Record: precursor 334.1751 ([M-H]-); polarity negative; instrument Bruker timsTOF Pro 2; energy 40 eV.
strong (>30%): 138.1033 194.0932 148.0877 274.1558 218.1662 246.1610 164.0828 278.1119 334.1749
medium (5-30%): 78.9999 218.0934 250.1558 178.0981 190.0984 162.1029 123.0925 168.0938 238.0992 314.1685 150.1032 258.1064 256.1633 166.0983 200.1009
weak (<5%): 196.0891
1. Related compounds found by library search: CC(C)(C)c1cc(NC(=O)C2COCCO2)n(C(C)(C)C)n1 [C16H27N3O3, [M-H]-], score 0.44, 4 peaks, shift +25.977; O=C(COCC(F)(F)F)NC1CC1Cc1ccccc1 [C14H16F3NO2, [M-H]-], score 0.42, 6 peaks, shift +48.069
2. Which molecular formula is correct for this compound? C15H24F3N3O2
3. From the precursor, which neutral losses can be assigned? C4H8 (butene) to 278.1119
4. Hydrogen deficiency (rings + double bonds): 4
5. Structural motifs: amide, pyrazole, trifluoromethyl
6. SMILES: CC(C)(C)c1cc(NC(=O)COCC(F)(F)F)n(C(C)(C)C)n1
